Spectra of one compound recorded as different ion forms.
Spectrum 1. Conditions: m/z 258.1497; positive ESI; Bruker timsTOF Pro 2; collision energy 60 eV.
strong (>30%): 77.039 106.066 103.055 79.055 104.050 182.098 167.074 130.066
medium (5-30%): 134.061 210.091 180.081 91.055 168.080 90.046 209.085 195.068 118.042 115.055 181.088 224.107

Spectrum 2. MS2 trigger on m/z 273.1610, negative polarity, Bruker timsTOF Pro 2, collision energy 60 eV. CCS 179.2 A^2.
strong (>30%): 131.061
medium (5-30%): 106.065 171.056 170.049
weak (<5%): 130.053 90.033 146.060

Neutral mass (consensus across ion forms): 274.1690 from 258.1497 as [M+H-NH3]+; 274.1683 from 273.1610 as [M-H]-
{"formula": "C16H22N2O2", "fragments": "from the [M-H]- precursor, 171.056 C10H7N2O-, 131.061 C8H7N2-, 130.053 C8H6N2-, 106.065 C7H8N-", "smiles": "Cc1cccc(NC(=O)CC(C)(C)C2CC2)c1C(N)=O"}
